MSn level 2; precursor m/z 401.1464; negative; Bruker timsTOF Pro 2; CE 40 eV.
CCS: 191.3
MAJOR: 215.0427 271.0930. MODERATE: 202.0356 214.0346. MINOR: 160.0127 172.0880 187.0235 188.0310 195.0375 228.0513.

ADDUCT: [M-H]-
NEUTRAL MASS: 402.1528
FORMULA: C18H17F3N8
SMILES: FC(F)(F)c1cc(N2CCN(Cc3nc4ccccc4[nH]3)CC2)n2ncnc2n1
